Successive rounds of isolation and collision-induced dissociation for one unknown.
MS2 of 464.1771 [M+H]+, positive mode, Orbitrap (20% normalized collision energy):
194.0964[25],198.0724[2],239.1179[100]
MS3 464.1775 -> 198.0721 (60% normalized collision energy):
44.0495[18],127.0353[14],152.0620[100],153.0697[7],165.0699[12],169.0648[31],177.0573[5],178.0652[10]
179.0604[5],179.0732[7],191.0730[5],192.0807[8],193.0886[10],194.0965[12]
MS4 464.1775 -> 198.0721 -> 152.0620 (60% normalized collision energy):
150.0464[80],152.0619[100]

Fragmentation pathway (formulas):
C26H24F2N3O3+ -(C16H14N2O2)-> C10H10F2NO+ -(CHFN)-> C9H9FO+
Formula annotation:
C26H23F2N3O3
Best-matching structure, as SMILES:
CC(NC(=O)Cc1cc(F)cc(F)c1)C(=O)NC1C(=O)N(C)c2ccccc2-c2ccccc21
